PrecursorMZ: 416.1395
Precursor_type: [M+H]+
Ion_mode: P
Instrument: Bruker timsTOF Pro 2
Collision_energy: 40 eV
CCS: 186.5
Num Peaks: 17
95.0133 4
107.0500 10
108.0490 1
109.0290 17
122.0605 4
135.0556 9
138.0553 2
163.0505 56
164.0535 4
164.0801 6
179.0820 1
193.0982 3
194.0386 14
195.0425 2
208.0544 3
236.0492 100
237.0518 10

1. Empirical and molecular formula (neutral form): C19H21N5O4S
2. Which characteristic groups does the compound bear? amide, thioether, piperazine, furan
3. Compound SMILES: Cc1occc1-c1nnc(SCC(=O)N2CCN(C(=O)c3ccco3)CC2)n1C
